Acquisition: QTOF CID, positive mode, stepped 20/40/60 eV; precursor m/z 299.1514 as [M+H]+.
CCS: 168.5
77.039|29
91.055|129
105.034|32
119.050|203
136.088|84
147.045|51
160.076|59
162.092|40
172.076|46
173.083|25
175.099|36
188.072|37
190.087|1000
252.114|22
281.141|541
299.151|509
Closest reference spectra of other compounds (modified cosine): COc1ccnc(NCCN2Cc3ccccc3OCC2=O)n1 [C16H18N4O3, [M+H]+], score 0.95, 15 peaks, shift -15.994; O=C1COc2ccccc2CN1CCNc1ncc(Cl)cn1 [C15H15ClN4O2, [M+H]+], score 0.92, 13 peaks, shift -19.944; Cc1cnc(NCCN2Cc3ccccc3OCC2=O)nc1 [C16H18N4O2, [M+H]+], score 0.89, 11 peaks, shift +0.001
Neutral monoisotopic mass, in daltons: 298.1430
Q: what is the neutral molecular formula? C16H18N4O2
Label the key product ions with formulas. 281.141 C16H17N4O+; 190.087 C11H12NO2+; 119.050 C8H7O+
Structural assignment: Cc1ccnc(NCCN2Cc3ccccc3OCC2=O)n1
